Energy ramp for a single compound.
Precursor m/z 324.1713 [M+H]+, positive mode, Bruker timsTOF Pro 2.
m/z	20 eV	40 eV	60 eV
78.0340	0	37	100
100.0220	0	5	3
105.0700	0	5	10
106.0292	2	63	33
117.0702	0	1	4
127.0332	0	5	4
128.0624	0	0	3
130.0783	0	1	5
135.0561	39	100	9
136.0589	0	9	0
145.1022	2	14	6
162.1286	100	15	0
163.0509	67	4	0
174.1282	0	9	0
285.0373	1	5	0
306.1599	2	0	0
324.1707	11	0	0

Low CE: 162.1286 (C11H16N+) most intense. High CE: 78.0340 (C5H4N+) most intense.
Question: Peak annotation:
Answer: 163.0509 C8H7N2O2+, 162.1286 C11H16N+, 145.1022 C11H13+, 135.0561 C7H7N2O+, 106.0292 C6H4NO+, 105.0700 C8H9+, 78.0340 C5H4N+
Question: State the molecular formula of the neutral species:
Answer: C19H21N3O2
Question: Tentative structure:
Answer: Cc1ccccc1C1CCN(C(=O)CNC(=O)c2ccccn2)C1
Question: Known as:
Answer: N-{2-[3-(2-methylphenyl)pyrrolidin-1-yl]-2-oxoethyl}pyridine-2-carboxamide
